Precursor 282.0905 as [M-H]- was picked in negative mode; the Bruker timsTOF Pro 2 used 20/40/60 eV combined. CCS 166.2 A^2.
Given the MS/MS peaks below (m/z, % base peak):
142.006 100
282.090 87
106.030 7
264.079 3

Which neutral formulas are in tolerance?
C14H18ClNO3 (+0.9 ppm), C12H20ClF2NS (+1.7 ppm), C9H18FN3O4S (-8.6 ppm); 27 CHNOPSFCl formulas within 10 ppm
Formula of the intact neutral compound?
C14H18ClNO3
Identify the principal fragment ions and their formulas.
264.079 C14H15ClNO2-, 142.006 C6H5ClNO-, 106.030 C6H4NO-
Contained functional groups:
amide; phenol; benzene ring; aryl chloride
2D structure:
CCC1CC(C(=O)Nc2cc(Cl)ccc2O)CCO1
